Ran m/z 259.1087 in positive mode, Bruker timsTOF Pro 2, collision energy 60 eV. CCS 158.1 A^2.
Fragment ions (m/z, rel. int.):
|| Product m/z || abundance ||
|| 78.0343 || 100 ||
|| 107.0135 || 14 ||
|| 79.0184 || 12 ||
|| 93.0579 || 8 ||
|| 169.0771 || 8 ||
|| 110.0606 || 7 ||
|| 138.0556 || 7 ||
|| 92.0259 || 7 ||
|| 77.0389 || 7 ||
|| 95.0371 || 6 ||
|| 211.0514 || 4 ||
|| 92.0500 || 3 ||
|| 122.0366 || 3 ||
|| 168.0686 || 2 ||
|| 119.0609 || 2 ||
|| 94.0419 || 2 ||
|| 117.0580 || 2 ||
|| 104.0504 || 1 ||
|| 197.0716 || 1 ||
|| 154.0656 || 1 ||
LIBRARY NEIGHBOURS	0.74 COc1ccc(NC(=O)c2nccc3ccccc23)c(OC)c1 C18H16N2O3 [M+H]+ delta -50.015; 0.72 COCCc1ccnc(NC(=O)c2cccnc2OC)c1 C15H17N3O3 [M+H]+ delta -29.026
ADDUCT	[M+H]+
CANDIDATE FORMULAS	C8H20Cl2N4O (0.0 ppm), C14H14N2O3 (+3.8 ppm), C9H20F2N2S2 (-8.4 ppm); 25 CHNOPSFCl formulas within 10 ppm
FORMULA	C14H14N2O3
DIAGNOSTIC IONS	77.0389 = phenyl
SMILES	COc1ccc(OC)c(NC(=O)c2ccccn2)c1
NAME	N-(2,5-dimethoxyphenyl)pyridine-2-carboxamide
